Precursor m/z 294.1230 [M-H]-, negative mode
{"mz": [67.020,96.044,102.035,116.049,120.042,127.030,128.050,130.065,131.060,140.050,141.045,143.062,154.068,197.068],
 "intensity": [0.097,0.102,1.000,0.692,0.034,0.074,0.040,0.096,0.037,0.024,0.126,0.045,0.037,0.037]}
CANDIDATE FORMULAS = C12H18ClN7 (-3.2 ppm), C9H21N5O4S (-3.9 ppm), C17H17N3O2 (-6.1 ppm), C9H19ClFN7O (-7.1 ppm), C11H23Cl2N5 (-9.4 ppm); 23 CHNOPSFCl formulas within 10 ppm
FORMULA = C17H17N3O2
SMILES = CC#CCNC(=O)C1CCC(=O)N1Cc1cccc(C#N)c1
INSTRUMENT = Bruker timsTOF Pro 2
COLLISION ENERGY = 60 eV
CCS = 175.3
